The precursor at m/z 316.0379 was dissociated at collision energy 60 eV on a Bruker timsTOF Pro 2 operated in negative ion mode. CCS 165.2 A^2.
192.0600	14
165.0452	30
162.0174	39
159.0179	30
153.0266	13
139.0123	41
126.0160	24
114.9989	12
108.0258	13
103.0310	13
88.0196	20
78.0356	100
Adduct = [M-H]-
Candidate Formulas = C7H13F5NO5P (+0.1 ppm), C12H10F3N3O2S (+1.9 ppm), C13H11F3NO3P (+7.3 ppm), C8H17Cl2N5O2S (-8.9 ppm); 73 CHNOPSFCl formulas within 10 ppm
Formula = C12H10F3N3O2S
Fragments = 126.0160 C6H2F2N-; 108.0258 C6H3FN-; 88.0196 C6H2N-
Smiles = n1cccc(CNS(=O)(=O)c2ccc(C(F)(F)F)cn2)c1
